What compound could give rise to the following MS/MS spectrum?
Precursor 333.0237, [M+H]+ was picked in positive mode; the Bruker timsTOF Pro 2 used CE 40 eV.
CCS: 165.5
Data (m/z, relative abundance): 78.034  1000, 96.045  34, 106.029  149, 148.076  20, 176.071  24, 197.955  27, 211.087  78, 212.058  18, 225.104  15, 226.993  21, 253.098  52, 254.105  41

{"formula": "C15H13BrN2O2", "smiles": "CC1CN(C(=O)c2ccccn2)c2cc(Br)ccc2O1", "name": "6-bromo-2-methyl-4-(pyridine-2-carbonyl)-3,4-dihydro-2H-1,4-benzoxazine"}
